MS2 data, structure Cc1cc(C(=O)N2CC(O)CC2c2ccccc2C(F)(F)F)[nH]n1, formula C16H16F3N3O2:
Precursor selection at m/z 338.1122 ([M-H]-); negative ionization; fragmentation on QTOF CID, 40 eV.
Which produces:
81.0461 ... 100 = C4H5N2-
84.0094 ... 29 = C3H2NO2-
138.0666 ... 58 = C6H8N3O-
145.0265 ... 42 = C7H4F3-
166.0623 ... 56 = C7H8N3O2-
172.0565 ... 26
174.0668 ... 46 = C9H8N3O-
320.1023 ... 38 = C16H13F3N3O-
Collision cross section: 175.6
